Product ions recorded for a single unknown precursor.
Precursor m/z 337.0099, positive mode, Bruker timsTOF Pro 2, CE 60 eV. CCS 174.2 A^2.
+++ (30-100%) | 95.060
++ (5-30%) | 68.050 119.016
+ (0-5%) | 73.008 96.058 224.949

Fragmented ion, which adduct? [M+H]+
Write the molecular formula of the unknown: C13H10BrFN4O
Top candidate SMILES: Cn1cc(Cn2cnc3c(F)cc(Br)cc3c2=O)cn1
